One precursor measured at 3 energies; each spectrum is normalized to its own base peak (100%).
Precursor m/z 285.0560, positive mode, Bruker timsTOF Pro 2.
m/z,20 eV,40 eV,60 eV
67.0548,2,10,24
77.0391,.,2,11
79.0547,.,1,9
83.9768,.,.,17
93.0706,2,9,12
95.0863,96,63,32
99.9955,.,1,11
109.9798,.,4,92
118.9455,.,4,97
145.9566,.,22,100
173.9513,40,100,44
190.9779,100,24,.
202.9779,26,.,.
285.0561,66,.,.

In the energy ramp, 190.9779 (C6H5Cl2N2O+) starts as the base peak and 145.9566 (C5H2Cl2N+) ends as it.
ADDUCT: [M+H-H2O]+
FRAGMENTS: 202.9779 C7H5Cl2N2O+, 190.9779 C6H5Cl2N2O+, 173.9513 C6H2Cl2NO+, 145.9566 C5H2Cl2N+, 109.9798 C5HClN+, 95.0863 C7H11+, 93.0706 C7H9+, 67.0548 C5H7+
FORMULA: C13H16Cl2N2O2
SMILES: O=C(NCC1(O)CCCCC1)c1c(Cl)cncc1Cl
